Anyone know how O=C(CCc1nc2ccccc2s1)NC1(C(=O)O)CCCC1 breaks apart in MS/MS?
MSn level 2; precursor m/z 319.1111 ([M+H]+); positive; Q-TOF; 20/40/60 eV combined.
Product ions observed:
319.111 15
192.030 6
190.033 100
162.038 38
148.022 37
109.011 14
97.011 6
Collision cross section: 173.5
